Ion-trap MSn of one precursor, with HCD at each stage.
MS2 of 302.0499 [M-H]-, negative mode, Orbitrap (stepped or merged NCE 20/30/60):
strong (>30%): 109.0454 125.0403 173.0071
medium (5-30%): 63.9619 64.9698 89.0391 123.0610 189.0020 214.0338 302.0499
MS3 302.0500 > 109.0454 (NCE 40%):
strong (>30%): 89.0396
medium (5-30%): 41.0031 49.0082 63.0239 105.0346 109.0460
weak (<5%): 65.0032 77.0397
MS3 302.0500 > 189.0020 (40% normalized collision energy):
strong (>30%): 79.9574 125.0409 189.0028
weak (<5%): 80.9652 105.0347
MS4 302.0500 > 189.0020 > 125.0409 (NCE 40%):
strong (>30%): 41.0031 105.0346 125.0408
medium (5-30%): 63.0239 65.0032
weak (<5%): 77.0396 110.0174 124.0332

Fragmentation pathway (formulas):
C12H13FNO5S- -(C5H7NO5S)-> C7H6F-
1. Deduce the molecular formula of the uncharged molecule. C12H14FNO5S
2. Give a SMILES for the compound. Cc1cc(F)cc(S(=O)(=O)N2CCOCC2C(=O)O)c1
